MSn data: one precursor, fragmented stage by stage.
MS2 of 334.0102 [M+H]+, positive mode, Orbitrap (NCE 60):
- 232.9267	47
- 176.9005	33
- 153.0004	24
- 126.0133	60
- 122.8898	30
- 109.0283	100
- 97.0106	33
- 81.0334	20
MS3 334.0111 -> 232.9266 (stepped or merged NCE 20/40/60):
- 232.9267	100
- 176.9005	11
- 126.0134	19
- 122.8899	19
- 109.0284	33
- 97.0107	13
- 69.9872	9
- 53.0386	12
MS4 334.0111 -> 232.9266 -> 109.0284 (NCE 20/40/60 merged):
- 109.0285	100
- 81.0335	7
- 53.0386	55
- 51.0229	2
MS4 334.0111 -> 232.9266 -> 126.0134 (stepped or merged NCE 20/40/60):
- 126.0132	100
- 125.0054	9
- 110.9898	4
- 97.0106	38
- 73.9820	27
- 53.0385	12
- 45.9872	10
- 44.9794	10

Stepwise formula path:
C12H17BrNO3S+ -(C5H11NO)-> C7H6BrO2S+ -(CBrO)-> C6H6OS+
{"formula": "C12H16BrNO3S", "smiles": "Brc1sc(CNCC2CCOC2)c2c1OCCO2"}
